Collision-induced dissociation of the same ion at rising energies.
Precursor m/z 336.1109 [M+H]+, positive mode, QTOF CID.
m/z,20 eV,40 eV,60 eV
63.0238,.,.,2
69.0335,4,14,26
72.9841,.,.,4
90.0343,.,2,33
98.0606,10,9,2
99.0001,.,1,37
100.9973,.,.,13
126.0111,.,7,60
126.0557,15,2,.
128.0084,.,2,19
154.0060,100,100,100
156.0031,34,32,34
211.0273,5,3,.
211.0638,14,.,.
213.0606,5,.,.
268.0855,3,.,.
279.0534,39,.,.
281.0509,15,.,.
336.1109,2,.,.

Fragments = 279.0534 C13H12ClN2O3+; 211.0638 C10H12ClN2O+; 154.0060 C7H5ClNO+; 126.0557 C6H8NO2+; 126.0111 C6H5ClN+; 98.0606 C5H8NO+; 90.0343 C6H4N+; 69.0335 C4H5O+
Formula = C16H18ClN3O3
Smiles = O=C(NCC(=O)Nc1ccc(C(=O)NC2CC2)c(Cl)c1)C1CC1
Name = 2-chloro-N-cyclopropyl-4-[2-(cyclopropylformamido)acetamido]benzamide
